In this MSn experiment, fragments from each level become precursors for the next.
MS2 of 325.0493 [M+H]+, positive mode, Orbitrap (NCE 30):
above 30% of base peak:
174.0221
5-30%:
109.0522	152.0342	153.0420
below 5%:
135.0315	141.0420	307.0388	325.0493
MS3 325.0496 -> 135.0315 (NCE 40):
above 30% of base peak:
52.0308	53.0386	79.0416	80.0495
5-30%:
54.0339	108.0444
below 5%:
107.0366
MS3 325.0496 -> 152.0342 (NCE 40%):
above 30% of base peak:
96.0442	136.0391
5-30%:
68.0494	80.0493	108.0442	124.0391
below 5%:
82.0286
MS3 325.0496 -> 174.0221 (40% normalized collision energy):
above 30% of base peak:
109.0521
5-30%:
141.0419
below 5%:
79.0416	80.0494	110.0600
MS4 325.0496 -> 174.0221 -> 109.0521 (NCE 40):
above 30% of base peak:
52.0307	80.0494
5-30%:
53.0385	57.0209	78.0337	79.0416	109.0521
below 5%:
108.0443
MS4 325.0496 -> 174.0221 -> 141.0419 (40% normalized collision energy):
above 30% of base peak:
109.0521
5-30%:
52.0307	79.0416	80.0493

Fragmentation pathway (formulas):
C13H13N2O6S+ -(C6H8NO4S)-> C7H5NO2+
C13H13N2O6S+ -(C6H7NO3S)-> C7H6NO3+
C13H13N2O6S+ -(C7H5NO3)-> C6H8NO3S+ -(HO2S)-> C6H7NO+
C13H13N2O6S+ -(C7H5NO3)-> C6H8NO3S+ -(HS)-> C6H7NO3+
formula: C13H12N2O6S
smiles: COc1cncc(S(=O)(=O)Nc2ccc(C(=O)O)cc2O)c1
